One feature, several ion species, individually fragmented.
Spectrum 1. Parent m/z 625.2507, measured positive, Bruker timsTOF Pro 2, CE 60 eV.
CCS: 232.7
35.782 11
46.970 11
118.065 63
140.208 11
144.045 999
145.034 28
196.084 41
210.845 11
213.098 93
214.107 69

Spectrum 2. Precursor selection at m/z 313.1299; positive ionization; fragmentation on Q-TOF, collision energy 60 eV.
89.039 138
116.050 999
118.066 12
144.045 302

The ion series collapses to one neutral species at 312.1217 from 625.2507 as [2M+H]+; 312.1226 from 313.1299 as [M+H]+.
Q: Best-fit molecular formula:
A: C16H16N4O3
Q: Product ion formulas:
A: from the [M+H]+ precursor, 144.045 C9H6NO+; 116.050 C8H6N+
Q: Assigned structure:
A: O=C(NC1COCC1Oc1cn[nH]c1)c1ccc2cc[nH]c2c1
